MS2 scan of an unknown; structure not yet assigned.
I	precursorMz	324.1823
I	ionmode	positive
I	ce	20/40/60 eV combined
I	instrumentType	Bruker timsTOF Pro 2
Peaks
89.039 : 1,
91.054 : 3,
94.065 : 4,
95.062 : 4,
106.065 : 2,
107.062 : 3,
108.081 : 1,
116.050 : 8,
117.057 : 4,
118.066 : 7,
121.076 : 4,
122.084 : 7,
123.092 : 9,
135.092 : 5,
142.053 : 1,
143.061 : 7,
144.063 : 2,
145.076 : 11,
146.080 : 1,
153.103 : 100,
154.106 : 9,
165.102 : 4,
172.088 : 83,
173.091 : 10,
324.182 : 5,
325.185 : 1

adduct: [M+H]+
fragments: 172.088 C10H10N3+; 153.103 C8H13N2O+; 145.076 C9H9N2+; 143.061 C9H7N2+; 123.092 C7H11N2+; 122.084 C7H10N2+; 118.066 C8H8N+; 116.050 C8H6N+
formula: C18H21N5O
groups: aniline nitrogen, nitrile, pyridine, pyrazole
smiles: Cn1nccc1C1OCCC1CNc1nc2c(cc1C#N)CCC2
